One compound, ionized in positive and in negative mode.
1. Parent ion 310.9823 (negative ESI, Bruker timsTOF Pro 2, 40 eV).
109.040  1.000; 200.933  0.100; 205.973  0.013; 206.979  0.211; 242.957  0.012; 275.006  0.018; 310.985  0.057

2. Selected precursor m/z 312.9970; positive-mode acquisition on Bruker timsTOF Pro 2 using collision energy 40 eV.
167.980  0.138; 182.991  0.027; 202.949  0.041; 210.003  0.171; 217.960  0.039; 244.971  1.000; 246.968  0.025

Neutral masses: 311.9896 from 310.9823 as [M-H]-; 311.9897 from 312.9970 as [M+H]+.
Q: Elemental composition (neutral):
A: C13H10Cl2N2OS
Q: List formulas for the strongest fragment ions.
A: from the [M-H]- precursor, 206.979 C9H4ClN2S-
Q: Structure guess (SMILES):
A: O=C(Nc1nc(-c2cc(Cl)ccc2Cl)cs1)C1CC1
